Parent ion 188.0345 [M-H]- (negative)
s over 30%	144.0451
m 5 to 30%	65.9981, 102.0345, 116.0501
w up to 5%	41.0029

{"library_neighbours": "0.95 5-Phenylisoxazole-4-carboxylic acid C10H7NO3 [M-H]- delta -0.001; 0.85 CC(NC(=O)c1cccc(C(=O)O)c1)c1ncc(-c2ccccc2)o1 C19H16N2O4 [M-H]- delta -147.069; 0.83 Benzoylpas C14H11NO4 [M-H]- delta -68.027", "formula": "C10H7NO3", "precursor_ion": "C10H6NO3-", "fragments": "144.0451 C9H6NO-; 116.0501 C8H6N-", "class": "Quinoline carboxylic acids", "groups": "carboxylic acid, benzene ring, pyridine", "smiles": "O=C(O)c1cc(=O)c2ccccc2[nH]1", "name": "kynurenic acid", "instrument": "Orbitrap ID-X", "collision_energy": "NCE 60"}
